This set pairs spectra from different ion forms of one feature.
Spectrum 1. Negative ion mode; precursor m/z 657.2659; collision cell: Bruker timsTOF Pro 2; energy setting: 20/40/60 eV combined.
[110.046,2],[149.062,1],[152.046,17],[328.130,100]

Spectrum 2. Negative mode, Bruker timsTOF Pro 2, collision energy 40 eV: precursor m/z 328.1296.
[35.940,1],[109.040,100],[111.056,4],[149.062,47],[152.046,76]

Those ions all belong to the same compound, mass 329.1366 from 657.2659 as [2M-H]-, 329.1369 from 328.1296 as [M-H]-.
Formula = C17H19N3O4
Fragments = from the [2M-H]- precursor, 328.130 C17H18N3O4-, 152.046 C6H6N3O2-
Smiles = CC(NC(=O)c1ccc(=O)n(C)n1)C(Cc1ccccc1)C(=O)O
